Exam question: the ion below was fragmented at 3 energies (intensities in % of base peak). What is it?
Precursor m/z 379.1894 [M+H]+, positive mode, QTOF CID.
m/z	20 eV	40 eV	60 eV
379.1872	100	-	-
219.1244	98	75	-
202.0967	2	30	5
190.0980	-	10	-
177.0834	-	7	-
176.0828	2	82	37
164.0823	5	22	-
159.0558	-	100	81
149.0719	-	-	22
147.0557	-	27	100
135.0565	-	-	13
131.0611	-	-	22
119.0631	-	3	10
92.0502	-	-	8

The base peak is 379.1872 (C20H23N6O2+) when the collision energy is low and 147.0557 (C8H7N2O+) when it is high.
Major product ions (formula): 219.1244 C11H15N4O+, 149.0719 C8H9N2O+, 147.0557 C8H7N2O+, 135.0565 C7H7N2O+, 131.0611 C8H7N2+
Formula: C20H22N6O2
Structural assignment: Cn1c(CN2CCN(c3ncccc3C(N)=O)CC2)nc2ccccc2c1=O
